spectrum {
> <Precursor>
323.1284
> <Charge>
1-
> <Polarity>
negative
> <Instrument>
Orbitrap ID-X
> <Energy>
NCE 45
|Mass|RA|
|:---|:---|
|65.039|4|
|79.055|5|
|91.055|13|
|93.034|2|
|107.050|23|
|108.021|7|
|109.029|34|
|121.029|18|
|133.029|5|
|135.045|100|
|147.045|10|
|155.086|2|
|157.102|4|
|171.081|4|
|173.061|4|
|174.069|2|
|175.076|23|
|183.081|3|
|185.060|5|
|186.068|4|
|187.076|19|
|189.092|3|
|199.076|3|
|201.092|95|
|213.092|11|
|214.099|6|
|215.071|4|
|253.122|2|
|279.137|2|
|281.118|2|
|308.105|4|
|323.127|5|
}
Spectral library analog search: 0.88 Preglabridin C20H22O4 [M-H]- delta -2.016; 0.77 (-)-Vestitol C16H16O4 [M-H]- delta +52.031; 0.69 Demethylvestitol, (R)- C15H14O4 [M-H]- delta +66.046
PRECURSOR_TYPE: [M-H]-
exact_mass_neutral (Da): 324.1362
Suggest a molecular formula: C20H20O4
Major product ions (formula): 201.092 C13H13O2-; 175.076 C11H11O2-; 135.045 C8H7O2-; 109.029 C6H5O2-; 107.050 C7H7O-
NP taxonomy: Shikimates and Phenylpropanoids / Isoflavonoids / Isoflavanones
What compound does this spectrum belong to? Glabridin
Annotation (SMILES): CC1(C)C=Cc2c(ccc3c2OCC(c2ccc(O)cc2O)C3)O1
